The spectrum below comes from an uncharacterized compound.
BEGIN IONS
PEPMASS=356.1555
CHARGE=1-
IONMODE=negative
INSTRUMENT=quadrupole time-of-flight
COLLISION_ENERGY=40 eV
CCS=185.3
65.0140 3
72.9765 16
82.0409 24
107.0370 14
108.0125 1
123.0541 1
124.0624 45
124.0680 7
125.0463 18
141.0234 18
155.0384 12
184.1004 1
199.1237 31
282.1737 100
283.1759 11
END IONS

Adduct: [M-H]-
Neutral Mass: 357.1623
Precursor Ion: C18H22N5OS-
Fragments: 155.0384 C5H7N4S-; 141.0234 C4H5N4S-; 107.0370 C4H3N4-; 72.9765 C2HOS-
Formula: C18H23N5OS
Rdbe: 10
Groups: amide; aniline nitrogen; thioether; benzene ring; pyrimidine
Smiles: CC(NC(=O)CSc1nc(N)cc(N)n1)c1ccc2c(c1)CCCC2
